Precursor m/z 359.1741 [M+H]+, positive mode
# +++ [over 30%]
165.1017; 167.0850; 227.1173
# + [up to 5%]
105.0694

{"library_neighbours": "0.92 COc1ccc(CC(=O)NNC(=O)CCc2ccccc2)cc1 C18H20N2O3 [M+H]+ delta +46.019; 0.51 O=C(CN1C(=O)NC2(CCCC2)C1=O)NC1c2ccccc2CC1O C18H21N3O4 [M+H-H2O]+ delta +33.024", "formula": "C23H22N2O2", "fragments": "227.1173 C14H15N2O+; 167.0850 C13H11+; 165.1017 C9H13N2O+; 105.0694 C8H9+", "class": "Benzene and substituted derivatives / Diphenylmethanes", "smiles": "O=C(CCc1ccccc1)NNC(=O)C(c1ccccc1)c1ccccc1", "instrument": "Orbitrap ID-X", "collision_energy": "NCE 20%"}
